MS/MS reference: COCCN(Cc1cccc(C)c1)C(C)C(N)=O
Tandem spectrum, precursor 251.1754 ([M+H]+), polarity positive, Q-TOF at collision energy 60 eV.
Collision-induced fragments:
105.070 100
77.039 57
79.054 47
103.055 32
